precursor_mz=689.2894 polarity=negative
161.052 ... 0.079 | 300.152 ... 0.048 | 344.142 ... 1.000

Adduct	[2M-H]-
Neutral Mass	345.1489
Formula	C18H20FN3O3
Fragments	344.142 C18H19FN3O3-; 300.152 C17H19FN3O-; 161.052 C9H6FN2-
Rdbe	10
Name	2-{1-[1-(4-fluorophenyl)-1H-pyrazole-3-carbonyl]azepan-4-yl}acetic acid
Smiles	O=C(O)CC1CCCN(C(=O)c2ccn(-c3ccc(F)cc3)n2)CC1
Instrument	Bruker timsTOF Pro 2
Collision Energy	40 eV
Ccs	246.0
